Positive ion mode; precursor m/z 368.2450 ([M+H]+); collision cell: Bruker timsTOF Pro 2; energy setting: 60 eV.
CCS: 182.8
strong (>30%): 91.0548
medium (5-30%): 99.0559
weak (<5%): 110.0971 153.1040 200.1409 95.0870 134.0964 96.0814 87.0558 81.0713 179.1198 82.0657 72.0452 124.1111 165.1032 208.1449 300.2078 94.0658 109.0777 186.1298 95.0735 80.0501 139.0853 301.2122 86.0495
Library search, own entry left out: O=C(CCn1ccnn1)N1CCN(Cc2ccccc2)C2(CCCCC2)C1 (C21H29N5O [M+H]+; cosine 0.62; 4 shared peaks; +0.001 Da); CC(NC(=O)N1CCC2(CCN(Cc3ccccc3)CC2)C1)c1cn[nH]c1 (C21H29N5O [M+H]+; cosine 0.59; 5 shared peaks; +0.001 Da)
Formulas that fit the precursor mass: C21H29N5O (+1.4 ppm), C20H34ClN3O (-3.6 ppm), C15H31F2N5O3 (-4.8 ppm), C18H35F2NO2S (+5.6 ppm), C18H33N5OS (-7.8 ppm); 23 CHNOPSFCl formulas within 10 ppm
Formula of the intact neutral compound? C21H29N5O
Formula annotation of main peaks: 110.0971 C7H12N+, 99.0559 C4H7N2O+, 91.0548 C7H7+
Hallmark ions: 91.0548 = benzyl/tropylium
2D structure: O=C(NCCn1ccnc1)N1CCC2(CCCN(Cc3ccccc3)C2)C1
